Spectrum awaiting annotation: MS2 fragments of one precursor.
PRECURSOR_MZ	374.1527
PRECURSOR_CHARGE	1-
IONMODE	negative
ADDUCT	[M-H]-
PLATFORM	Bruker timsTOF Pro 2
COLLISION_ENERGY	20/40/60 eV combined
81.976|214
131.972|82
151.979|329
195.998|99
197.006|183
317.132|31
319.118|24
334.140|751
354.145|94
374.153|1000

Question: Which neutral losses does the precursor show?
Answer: FH (hydrogen fluoride) to 354.145
Question: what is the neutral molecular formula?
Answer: C17H24F3N3OS
Question: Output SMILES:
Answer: CN(Cc1nc(C(F)(F)F)cs1)C(=O)NC1CCCC12CCCCC2
Question: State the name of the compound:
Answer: 3-methyl-1-{spiro[4.5]decan-1-yl}-3-{[4-(trifluoromethyl)-1,3-thiazol-2-yl]methyl}urea
